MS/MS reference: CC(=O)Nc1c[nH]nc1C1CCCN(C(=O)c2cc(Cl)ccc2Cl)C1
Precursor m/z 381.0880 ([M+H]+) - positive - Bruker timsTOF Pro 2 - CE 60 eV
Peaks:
strong (>30%): 172.958 [C7H3Cl2O+] 144.961 [C6H3Cl2+]
medium (5-30%): 108.985 [C6H2Cl+]
weak (<5%): 96.056 [C4H6N3+]
